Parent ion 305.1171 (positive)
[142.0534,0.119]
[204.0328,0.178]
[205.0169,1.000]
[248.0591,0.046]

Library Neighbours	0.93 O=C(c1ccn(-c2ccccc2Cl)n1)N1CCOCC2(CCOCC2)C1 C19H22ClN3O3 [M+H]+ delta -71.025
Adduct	[M+H]+
Formula	C15H17ClN4O
Smiles	CC1CN(C(=O)c2ccn(-c3cccc(Cl)c3)n2)CCN1
Instrument	Bruker timsTOF Pro 2
Collision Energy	40 eV
Ccs	174.3
